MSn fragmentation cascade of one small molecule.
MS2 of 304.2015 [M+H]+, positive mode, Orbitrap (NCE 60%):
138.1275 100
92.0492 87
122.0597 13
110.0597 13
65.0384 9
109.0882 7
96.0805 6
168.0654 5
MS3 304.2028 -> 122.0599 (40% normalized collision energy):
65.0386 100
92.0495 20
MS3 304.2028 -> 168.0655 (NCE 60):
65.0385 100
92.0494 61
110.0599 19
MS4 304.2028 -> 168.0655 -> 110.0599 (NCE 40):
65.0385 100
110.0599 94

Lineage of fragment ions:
C17H26N3O2+ -(C10H18N2O)-> C7H8NO+
FORMULA: C17H25N3O2
SMILES: COc1cc(C)cnc1C(=O)NCC1CCN(C2CC2)CC1
